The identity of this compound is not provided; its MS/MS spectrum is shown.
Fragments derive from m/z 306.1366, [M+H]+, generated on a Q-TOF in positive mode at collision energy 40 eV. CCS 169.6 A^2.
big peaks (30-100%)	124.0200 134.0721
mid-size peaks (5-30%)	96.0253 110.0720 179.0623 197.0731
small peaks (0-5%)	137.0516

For [M+H]+ the neutral molecule weighs 306.1366 - 1.0073 = 305.1293.
30 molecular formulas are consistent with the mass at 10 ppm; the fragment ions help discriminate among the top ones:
C13H23NO5S -1.2 ppm, 100%
C14H16FN5O2 +1.7 ppm, 100%
C11H17F2N5O3 -2.0 ppm, 100%
Explained-intensity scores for C14H16FN5O2 and C13H23NO5S are indistinguishable; the molecular formula is C14H16FN5O2 (+1.7 ppm, RDBE 9).
Going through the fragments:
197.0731 C9H10FN2O2+, loss of C5H7N3
179.0623 C9H8FN2O+, loss of C5H9N3O
124.0200 C6H3FNO+, loss of C8H14N4O
96.0253 C5H3FN+, loss of C9H14N4O2
Assigned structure COC1CC(c2nc(C)n[nH]2)N(C(=O)c2ccncc2F)C1; molecular formula C14H16FN5O2.
